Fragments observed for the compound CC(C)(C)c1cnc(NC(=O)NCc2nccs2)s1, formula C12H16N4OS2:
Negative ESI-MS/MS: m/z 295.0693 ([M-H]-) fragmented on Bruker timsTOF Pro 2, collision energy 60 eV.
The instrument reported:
65.0140; 6
70.9838; 5
97.9942; 100
99.0020; 2
Ion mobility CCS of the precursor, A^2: 174.2
